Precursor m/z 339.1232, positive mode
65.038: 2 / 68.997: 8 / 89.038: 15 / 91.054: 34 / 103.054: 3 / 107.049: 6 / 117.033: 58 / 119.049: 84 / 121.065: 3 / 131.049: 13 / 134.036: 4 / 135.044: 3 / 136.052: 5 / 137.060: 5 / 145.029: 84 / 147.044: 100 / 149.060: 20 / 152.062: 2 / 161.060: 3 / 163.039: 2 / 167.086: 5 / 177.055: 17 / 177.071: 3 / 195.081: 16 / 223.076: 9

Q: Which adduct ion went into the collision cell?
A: [M+H]+
Q: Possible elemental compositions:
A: C12H20ClFN4O4 (+0.6 ppm), C10H22ClF3N4OS (+1.3 ppm), C20H18O5 (+1.5 ppm), C13H21ClF2N4S (+4.6 ppm); 35 CHNOPSFCl formulas within 5 ppm
Q: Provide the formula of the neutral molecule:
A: C20H18O5
Q: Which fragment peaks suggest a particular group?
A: 177.055 = feruloyl acylium, 147.044 = coumaroyl acylium, 91.054 = benzyl/tropylium
Q: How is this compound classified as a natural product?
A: Shikimates and Phenylpropanoids; Diarylheptanoids; Linear diarylheptanoids
Q: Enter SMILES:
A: COc1cc(C=CC(=O)CC(=O)C=Cc2ccc(O)cc2)ccc1O
Q: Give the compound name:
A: Demethoxycurcumin
Q: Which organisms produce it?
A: Curcuma longa, Etlingera elatior and 10 more
Q: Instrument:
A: Orbitrap ID-X
Q: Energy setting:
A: 60% (normalized)
